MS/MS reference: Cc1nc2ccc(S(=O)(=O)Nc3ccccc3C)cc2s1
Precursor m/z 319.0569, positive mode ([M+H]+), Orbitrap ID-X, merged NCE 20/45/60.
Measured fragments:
ms2 <- data.frame(mzs = c(106.0648, 107.0726, 149.0291, 162.9736, 180.9841, 181.0192, 198.9944, 240.9875, 319.0568),
  intensities = c(10, 45, 97, 8, 15, 25, 2, 5, 100))
